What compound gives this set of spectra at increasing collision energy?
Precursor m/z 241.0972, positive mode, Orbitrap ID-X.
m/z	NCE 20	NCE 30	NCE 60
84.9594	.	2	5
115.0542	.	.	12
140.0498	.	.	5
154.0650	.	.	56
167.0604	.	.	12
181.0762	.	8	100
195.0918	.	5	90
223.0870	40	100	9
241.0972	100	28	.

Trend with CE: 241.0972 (C14H13N2O2+) dominant early, 181.0762 (C12H9N2+) dominant late.
Determine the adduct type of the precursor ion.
[M+H]+
Neutral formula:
C14H12N2O2
Class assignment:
Alkaloids and derivatives > Harmala alkaloids
Origin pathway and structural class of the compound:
Alkaloids / Tryptophan alkaloids
Structure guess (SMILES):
OC(=O)CCc1nccc2c1[nH]c1ccccc12
Assigned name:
3-(9H-pyrido(3,4-b)indol-1-yl)propanoic acid
